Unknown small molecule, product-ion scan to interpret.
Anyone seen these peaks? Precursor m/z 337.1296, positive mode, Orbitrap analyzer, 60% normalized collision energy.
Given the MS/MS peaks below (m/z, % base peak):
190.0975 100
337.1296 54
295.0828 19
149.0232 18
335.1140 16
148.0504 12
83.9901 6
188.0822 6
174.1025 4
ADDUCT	[M+H]+
FORMULA	C18H16N4O3
GROUPS	aniline nitrogen, benzene ring, pyridine, pyrrolidine
SMILES	c1cc(-c2noc(-c3ccc4c(c3)OCO4)n2)cc(N2CCCC2)n1
NAME	4-[5-(2H-1,3-BENZODIOXOL-5-YL)-1,2,4-OXADIAZOL-3-YL]-2-(PYRROLIDIN-1-YL)PYRIDINE
